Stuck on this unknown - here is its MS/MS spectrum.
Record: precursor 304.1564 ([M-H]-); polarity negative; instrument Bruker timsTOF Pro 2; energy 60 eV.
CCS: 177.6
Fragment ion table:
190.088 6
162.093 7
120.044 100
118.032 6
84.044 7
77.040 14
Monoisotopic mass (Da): 305.1627. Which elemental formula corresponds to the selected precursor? C17H22NO4-. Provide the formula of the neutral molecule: C17H23NO4. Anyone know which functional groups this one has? carboxylic acid; amide; benzene ring. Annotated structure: CCCOC1CCCN(C(=O)c2cccc(C(=O)O)c2)CC1.
